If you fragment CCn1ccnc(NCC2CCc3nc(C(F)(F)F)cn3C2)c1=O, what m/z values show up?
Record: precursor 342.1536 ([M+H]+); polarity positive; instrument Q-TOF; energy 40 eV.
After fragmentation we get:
MODERATE [5-30%]: m/z 342.154 325.127 302.142 294.116 282.135 254.103 192.114 164.081 163.067 163.048 140.083 124.051
INTENSE [above 30% of base peak]: m/z 322.147 203.079 183.074 152.083
